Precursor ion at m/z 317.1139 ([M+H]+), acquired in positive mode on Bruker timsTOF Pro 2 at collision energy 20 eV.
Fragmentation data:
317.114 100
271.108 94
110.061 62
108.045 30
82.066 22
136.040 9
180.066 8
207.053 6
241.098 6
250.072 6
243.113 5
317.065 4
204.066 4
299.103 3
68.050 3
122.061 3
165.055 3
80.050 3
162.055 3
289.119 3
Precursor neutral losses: CH2O2 (formic acid (or H2O + CO)) to 271.108
Which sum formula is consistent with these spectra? C16H16N2O5
Annotated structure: O=C(O)COc1ccc(NC(=O)c2cc(C3CC3)no2)c(C)c1
What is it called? 2-[4-(3-cyclopropyl-1,2-oxazole-5-amido)-3-methylphenoxy]acetic acid
